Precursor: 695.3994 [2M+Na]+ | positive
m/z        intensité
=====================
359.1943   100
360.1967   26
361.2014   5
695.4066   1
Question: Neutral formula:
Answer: C18H28N2O4
Question: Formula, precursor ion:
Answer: C36H56N4NaO8+
Question: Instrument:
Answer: Bruker timsTOF Pro 2
Question: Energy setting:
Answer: 20/40/60 eV combined
Question: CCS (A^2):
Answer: 268.4
